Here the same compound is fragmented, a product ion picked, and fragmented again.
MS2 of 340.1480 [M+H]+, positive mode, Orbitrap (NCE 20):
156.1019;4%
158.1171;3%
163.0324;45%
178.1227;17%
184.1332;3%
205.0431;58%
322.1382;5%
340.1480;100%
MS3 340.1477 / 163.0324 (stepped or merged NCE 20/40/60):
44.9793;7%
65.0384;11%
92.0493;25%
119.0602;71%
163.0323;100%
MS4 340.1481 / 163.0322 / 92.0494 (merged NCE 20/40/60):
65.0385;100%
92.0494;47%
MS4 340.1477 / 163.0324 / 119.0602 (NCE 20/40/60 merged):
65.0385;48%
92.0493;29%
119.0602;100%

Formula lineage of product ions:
C19H22N3OS+, minus C11H15NO gives C8H7N2S+, minus CS gives C7H7N2+
Formula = C19H21N3OS
Smiles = Cc1cc(C)c(NC(=O)CSCc2nc3ccccc3[nH]2)c(C)c1
Name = 2-[(1H-benzimidazol-2-ylmethyl)sulfanyl]-N-mesitylacetamide
